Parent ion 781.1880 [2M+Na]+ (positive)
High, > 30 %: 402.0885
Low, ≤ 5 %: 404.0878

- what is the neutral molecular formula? C20H17N3O3S
- Which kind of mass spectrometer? Bruker timsTOF Pro 2
- Energy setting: 60 eV
- CCS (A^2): 284.0
